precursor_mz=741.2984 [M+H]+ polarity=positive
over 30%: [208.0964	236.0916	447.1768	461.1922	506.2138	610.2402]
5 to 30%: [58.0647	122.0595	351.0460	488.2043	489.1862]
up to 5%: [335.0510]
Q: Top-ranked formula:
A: C37H48N4O8S2
Q: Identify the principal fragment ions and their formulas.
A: 610.2402 C32H40N3O5S2+, 506.2138 C25H36N3O4S2+, 447.1768 C23H31N2O3S2+, 236.0916 C12H14NO4+, 208.0964 C11H14NO3+
Q: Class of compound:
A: Carboxylic acids and derivatives / Amino acids, peptides, and analogues
Q: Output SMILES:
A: CCCCC1(CCCC)CN(c2ccccc2)c2cc(SC)c(OCC(=O)NC(C(=O)NC(CC)C(=O)O)c3ccc(O)cc3)cc2S(=O)(=O)N1
Q: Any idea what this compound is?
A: Odevixibat
Q: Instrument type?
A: Orbitrap ID-X
Q: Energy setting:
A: 20% (normalized)
